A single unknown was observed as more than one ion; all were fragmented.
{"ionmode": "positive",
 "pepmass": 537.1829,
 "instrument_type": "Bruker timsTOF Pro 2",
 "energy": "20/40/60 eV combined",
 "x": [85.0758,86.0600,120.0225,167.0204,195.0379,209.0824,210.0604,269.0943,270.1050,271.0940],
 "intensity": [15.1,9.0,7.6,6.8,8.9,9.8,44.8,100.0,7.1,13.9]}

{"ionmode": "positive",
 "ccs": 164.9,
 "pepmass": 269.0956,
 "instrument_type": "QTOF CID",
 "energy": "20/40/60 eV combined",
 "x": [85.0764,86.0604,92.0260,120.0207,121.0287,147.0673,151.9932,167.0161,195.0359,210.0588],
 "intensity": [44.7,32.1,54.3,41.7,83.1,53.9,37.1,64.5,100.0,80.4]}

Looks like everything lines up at 268.0878 from 537.1829 as [2M+H]+; 268.0883 from 269.0956 as [M+H]+ neutral.
Q: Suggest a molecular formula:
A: C12H16N2O3S
Q: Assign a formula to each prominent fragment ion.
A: from the [M+H]+ precursor, 210.0588 C10H12NO2S+; 195.0359 C9H9NO2S+; 167.0161 C8H7O2S+; 147.0673 C9H9NO+; 85.0764 C4H9N2+
Q: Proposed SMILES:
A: CC(=O)NCCNC(=O)c1ccc(S(C)=O)cc1
